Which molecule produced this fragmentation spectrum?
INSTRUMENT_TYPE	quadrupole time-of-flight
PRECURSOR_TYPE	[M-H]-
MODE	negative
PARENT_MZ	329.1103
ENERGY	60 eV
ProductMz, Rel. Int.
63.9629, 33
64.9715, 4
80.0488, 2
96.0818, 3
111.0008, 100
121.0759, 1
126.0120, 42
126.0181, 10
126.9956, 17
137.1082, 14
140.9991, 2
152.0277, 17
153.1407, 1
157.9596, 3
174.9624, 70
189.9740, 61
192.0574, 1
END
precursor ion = C15H22ClN2O2S-
fragments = 189.9740 C6H5ClNO2S-, 174.9624 C6H4ClO2S-, 137.1082 C8H13N2-, 111.0008 C6H4Cl-, 63.9629 O2S-
formula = C15H23ClN2O2S
smiles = c1cc(Cl)ccc1S(=O)(=O)NC1CC(C)(C)NC(C)(C)C1
